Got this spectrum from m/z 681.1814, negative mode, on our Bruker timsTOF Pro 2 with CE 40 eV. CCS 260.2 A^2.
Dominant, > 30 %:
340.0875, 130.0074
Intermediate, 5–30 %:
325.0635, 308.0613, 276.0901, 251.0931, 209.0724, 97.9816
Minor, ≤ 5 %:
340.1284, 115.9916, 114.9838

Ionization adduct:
[2M-H]-
Which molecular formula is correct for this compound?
C16H15N5O2S
Interpreted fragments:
340.0875 C16H14N5O2S-, 308.0613 C15H10N5OS-, 130.0074 C3H4N3OS-
Structure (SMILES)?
COc1nnc(NC(=O)NC(c2ccccc2)c2ccncc2)s1
